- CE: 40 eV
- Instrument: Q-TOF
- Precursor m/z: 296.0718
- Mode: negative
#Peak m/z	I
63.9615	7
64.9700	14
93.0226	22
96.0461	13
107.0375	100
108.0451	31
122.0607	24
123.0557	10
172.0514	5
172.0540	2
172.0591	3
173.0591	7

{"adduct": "[M-H]-", "candidate_formulas": "C12H15N3O4S (+2.5 ppm), C9H13F6NO3 (-3.0 ppm), C9H14ClF2N5O2 (-4.5 ppm), C9H13F2N3O6 (+6.2 ppm), C14H16ClNO4 (+7.7 ppm); 44 CHNOPSFCl formulas within 10 ppm", "formula": "C12H15N3O4S", "precursor_ion": "C12H14N3O4S-", "smiles": "COc1cc(CNS(=O)(=O)c2c(C)noc2C)ccn1"}
